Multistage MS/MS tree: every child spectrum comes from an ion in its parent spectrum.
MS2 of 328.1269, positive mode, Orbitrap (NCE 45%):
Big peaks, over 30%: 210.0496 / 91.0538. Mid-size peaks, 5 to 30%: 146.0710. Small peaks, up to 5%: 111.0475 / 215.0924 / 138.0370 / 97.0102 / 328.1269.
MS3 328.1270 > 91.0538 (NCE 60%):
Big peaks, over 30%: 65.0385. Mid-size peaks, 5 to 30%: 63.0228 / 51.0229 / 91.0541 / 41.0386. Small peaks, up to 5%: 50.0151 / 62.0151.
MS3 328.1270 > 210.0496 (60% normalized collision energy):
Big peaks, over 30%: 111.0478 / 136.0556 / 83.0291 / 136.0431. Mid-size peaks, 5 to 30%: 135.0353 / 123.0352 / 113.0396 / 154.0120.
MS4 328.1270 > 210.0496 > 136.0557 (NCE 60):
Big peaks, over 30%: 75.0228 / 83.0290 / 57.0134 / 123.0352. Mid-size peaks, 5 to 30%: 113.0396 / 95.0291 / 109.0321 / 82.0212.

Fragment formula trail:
C18H19FN3S+ -(C11H12FN3S)-> C7H7+
C18H19FN3S+ -(C9H10)-> C9H9FN3S+
{"adduct": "[M+H]+", "formula": "C18H18FN3S", "smiles": "Cc1nnc(SCCCc2ccccc2)n1-c1ccc(F)cc1", "name": "4-(4-fluorophenyl)-5-methyl-4H-1,2,4-triazol-3-yl 3-phenylpropyl sulfide"}
